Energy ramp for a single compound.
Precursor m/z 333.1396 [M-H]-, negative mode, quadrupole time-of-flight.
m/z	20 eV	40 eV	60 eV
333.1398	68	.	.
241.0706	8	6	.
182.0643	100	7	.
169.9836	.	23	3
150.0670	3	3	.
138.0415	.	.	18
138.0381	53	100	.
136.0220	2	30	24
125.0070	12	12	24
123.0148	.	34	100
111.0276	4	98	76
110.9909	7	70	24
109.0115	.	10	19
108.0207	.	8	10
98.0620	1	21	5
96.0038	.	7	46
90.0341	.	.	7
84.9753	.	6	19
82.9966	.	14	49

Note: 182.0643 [C9H12NOS-] is the top peak at low CE, replaced by 123.0148 [C6H5NS-] once the energy is high.
{"fragments": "182.0643 C9H12NOS-; 138.0381 C7H8NS-; 136.0220 C7H6NS-; 125.0070 C6H5OS-; 123.0148 C6H5NS-; 111.0276 C6H7S-; 110.9909 C5H3OS-; 109.0115 C6H5S-", "formula": "C16H22N4O2S", "smiles": "CC1CN(C(=O)Nc2cnn(C(C)C)c2)CC(c2ccsc2)O1"}
